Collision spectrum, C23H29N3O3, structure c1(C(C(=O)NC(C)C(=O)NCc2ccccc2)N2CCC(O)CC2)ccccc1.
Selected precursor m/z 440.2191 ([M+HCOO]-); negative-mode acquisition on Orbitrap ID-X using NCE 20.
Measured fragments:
mz_array = [44.9978, 203.0821, 394.2137];
intensity_array = [17.3, 11.2, 100.0];
annotation = ["", "C11H11N2O2-", "C23H28N3O3-"]
